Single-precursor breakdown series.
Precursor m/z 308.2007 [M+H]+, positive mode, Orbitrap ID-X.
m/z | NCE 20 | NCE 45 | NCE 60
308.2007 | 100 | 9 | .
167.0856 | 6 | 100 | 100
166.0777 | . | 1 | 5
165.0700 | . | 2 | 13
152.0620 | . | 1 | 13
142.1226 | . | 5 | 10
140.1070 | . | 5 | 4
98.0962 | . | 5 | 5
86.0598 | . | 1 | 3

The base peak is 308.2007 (C21H26NO+) when the collision energy is low and 167.0856 (C13H11+) when it is high.
Label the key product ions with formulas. 167.0856 C13H11+; 165.0700 C13H9+. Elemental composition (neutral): C21H25NO. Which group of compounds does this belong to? Benzene and substituted derivatives / Diphenylmethanes. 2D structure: CN1C2CCC1CC(OC(c1ccccc1)c1ccccc1)C2. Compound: benztropine.
